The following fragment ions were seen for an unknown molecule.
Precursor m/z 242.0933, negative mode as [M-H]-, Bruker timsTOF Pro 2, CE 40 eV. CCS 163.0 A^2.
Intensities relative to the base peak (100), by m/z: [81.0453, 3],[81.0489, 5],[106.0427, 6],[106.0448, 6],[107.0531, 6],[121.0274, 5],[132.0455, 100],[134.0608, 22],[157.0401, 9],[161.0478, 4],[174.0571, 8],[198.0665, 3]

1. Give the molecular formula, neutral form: C13H13N3O2
2. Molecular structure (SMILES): Cn1cc(C(=O)N2Cc3ccc(O)cc3C2)cn1
